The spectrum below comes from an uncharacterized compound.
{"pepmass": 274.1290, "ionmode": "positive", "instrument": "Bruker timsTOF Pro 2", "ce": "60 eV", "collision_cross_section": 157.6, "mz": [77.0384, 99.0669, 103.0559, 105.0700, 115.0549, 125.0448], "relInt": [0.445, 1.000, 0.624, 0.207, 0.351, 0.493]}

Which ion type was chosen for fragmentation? [M+H]+. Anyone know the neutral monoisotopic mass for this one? 273.1226. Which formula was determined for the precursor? C13H16N5O2+. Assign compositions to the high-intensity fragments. 125.0448 C4H5N4O+; 115.0549 C9H7+; 105.0700 C8H9+; 103.0559 C8H7+; 99.0669 C3H7N4+; 77.0384 C6H5+. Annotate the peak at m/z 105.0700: C8H9+. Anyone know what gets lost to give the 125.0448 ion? C9H11NO. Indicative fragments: 77.0384 = phenyl. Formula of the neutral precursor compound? C13H15N5O2. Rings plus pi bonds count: 9. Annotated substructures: alcohol; urea; benzene ring. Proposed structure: Cn1ncnc1NC(=O)NC1c2ccccc2CC1O.
